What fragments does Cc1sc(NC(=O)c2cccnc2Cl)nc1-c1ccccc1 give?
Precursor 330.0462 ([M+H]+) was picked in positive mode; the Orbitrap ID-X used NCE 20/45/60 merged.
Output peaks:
strong (>30%): 330.046 139.989
medium (5-30%): 312.036 130.005 115.054 111.994
weak (<5%): 294.069 192.047 174.037 147.026 116.062
